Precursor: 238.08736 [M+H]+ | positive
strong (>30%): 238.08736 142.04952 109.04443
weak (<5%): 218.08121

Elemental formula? C12H12FNO3
What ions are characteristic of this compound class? 109.04443 = fluorobenzyl
Rings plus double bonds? 7
Enter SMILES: O=C(O)C1CC(=O)N(Cc2ccccc2F)C1
Instrument: Orbitrap ID-X
Energy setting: 15% (normalized)
